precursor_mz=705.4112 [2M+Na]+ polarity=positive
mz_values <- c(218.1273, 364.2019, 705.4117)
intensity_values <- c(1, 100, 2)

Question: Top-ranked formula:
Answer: C20H27N3O2
Question: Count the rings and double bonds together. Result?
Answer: 9
Question: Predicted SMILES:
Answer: CCC(CC)n1nc(C(=O)NC2CCOc3c(C)cccc32)cc1C
Question: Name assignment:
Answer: 5-methyl-N-[(4R)-8-methyl-3,4-dihydro-2H-1-benzopyran-4-yl]-1-(pentan-3-yl)-1H-pyrazole-3-carboxamide
Question: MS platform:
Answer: Bruker timsTOF Pro 2
Question: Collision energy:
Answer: 20/40/60 eV combined
Question: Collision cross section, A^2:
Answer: 284.0
